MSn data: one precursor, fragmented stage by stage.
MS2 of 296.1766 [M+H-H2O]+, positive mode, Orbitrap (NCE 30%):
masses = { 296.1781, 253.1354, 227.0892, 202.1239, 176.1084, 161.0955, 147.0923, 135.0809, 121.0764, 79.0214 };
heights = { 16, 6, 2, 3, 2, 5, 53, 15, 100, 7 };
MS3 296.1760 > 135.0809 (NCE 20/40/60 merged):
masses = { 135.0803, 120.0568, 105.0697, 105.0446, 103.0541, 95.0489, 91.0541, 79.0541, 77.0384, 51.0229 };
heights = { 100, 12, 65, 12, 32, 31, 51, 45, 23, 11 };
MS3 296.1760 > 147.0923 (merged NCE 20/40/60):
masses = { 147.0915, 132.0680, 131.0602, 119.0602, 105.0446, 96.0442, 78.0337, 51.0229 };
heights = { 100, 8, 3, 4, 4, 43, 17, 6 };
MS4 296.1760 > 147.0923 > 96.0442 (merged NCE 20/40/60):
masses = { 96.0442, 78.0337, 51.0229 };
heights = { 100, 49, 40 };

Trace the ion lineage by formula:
C18H22N3O+ -(C9H11N3)-> C9H11O+
C18H22N3O+ -(C9H11NO)-> C9H11N2+
Formula: C18H23N3O2
Smiles: COc1ccc(C(O)CN2CCN(c3ccccn3)CC2)cc1
Name: 1-(4-METHOXYPHENYL)-2-[4-(PYRIDIN-2-YL)PIPERAZIN-1-YL]ETHAN-1-OL
